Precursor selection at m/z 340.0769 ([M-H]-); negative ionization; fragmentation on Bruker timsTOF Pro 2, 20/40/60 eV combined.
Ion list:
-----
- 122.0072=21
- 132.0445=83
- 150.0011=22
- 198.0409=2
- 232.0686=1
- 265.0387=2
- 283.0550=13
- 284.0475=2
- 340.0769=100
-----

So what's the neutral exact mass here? 341.0834. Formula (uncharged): C17H15N3O3S. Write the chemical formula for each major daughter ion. 283.0550 C15H11N2O2S-, 150.0011 C7H4NOS-, 132.0445 C8H6NO-, 122.0072 C6H4NS-. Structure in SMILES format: CNC(=O)Cc1ccccc1NC(=O)c1ncoc1-c1cccs1. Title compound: N-{2-[(methylcarbamoyl)methyl]phenyl}-5-(thiophen-2-yl)-1,3-oxazole-4-carboxamide.
